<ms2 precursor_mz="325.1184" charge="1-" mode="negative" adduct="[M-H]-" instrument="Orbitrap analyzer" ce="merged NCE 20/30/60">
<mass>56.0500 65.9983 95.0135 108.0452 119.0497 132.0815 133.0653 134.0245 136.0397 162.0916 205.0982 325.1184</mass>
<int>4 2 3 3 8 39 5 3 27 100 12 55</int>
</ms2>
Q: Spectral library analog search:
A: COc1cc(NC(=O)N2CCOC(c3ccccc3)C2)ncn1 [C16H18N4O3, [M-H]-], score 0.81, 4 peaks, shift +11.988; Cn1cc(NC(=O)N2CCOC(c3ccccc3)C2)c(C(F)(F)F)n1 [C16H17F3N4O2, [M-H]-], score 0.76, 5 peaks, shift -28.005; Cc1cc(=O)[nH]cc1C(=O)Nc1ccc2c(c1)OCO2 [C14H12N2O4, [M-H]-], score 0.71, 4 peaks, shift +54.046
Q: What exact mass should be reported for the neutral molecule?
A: 326.1267
Q: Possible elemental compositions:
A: C14H22F3O3P (-0.6 ppm), C13H18F4N2O3 (+1.0 ppm), C18H18N2O4 (-3.0 ppm), C18H24ClFS (-4.4 ppm); 27 CHNOPSFCl formulas within 5 ppm
Q: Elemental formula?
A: C18H18N2O4
Q: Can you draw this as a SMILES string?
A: O=C(Nc1ccc2c(c1)OCO2)N1CCOC(c2ccccc2)C1
